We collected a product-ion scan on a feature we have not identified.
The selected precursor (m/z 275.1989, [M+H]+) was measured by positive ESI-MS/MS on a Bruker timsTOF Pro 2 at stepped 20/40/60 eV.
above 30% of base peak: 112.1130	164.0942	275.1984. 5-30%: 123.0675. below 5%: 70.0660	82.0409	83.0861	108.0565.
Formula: C14H22N6
Groups: secondary amine; aniline nitrogen; piperidine; pyrimidine
Smiles: Cc1cc(NC(C)C2CCNCC2)n2nc(C)nc2n1
